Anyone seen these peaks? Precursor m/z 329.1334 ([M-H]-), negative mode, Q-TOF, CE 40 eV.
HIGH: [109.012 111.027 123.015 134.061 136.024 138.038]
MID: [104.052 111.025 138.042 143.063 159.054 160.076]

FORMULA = C18H22N2O2S
FRAGMENTS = 138.038 C7H8NS-; 136.024 C7H6NS-; 134.061 C8H8NO-; 111.027 C6H7S-; 109.012 C6H5S-
SMILES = O=C(NC(CCCO)c1ccccc1)N1CCc2sccc2C1
